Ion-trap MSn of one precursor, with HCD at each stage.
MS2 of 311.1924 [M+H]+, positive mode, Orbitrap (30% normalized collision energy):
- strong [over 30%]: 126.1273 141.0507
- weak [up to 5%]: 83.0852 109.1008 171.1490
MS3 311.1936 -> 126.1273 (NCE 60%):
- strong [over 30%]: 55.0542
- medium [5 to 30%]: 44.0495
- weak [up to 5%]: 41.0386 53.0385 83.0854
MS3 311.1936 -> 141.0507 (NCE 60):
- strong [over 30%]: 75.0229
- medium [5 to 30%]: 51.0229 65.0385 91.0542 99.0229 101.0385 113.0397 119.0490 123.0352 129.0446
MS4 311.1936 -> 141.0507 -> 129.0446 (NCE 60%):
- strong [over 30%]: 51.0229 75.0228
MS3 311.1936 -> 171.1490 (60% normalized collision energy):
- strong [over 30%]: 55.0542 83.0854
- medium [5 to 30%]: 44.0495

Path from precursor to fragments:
C17H25F2N2O+ -(C9H9F2NO)-> C8H16N+
C17H25F2N2O+ -(C9H18N2O)-> C8H7F2+
C17H25F2N2O+ -(C8H6F2)-> C9H19N2O+
1. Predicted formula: C17H24F2N2O
2. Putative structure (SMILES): CC(NC(=O)C(N)CC1CCCCC1)c1ccc(F)c(F)c1
3. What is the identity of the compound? 2-amino-3-cyclohexyl-N-[1-(3,4-difluorophenyl)ethyl]propanamide
